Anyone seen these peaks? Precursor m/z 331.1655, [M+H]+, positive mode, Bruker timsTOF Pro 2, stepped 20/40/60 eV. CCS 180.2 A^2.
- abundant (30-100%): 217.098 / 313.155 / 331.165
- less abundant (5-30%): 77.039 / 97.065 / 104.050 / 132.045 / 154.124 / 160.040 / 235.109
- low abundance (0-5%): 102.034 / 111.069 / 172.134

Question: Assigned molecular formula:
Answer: C18H22N2O4
Question: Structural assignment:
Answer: CC1CN(C(=O)Cc2noc3ccccc23)CC2(CCOCC2)O1
